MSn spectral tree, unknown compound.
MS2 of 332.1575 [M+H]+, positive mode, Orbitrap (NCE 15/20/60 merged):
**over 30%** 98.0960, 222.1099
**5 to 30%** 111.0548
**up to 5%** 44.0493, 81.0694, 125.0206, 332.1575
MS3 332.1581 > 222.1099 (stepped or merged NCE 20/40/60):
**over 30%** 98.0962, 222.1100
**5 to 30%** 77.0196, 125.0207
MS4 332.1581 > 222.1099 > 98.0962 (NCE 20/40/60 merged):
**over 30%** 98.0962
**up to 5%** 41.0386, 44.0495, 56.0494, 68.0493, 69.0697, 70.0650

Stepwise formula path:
C15H21F3N3O2+ -(C5H6N2O)-> C10H15F3NO+ -(C4H3F3O)-> C6H12N+
Q: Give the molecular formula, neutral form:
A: C15H20F3N3O2
Q: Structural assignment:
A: Cc1ccc(OCC2CCN(C(=O)CCC(F)(F)F)CC2)nn1
